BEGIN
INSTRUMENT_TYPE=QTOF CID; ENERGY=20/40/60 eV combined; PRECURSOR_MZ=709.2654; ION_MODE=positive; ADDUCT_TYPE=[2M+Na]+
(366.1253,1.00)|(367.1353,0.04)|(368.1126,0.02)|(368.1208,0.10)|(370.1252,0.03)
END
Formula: C15H22FN3O3S
